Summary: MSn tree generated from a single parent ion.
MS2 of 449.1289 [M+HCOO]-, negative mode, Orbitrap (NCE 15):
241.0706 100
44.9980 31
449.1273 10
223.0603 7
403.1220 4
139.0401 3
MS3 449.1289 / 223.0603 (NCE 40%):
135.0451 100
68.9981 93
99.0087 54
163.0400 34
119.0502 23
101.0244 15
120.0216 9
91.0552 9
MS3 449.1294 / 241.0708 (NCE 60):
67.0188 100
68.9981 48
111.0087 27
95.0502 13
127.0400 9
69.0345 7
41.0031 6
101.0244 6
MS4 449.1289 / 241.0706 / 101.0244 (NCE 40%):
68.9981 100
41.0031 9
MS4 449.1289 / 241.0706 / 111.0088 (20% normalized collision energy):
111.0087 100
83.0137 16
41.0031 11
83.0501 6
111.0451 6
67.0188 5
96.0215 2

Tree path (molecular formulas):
C18H25O13-, minus C7H14O8 gives C11H11O5-
C18H25O13-, minus C7H12O7 gives C11H13O6-, minus C7H8O3 gives C4H5O3-
C18H25O13-, minus C7H12O7 gives C11H13O6-, minus C6H10O3 gives C5H3O3-
Chemical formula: C17H24O11. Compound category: Terpene glycosides. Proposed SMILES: COC(=O)C1=COC(OC2OC(CO)C(O)C(O)C2O)C2C(C)CC(=O)C12O. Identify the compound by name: Hastatoside. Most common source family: Verbenaceae.
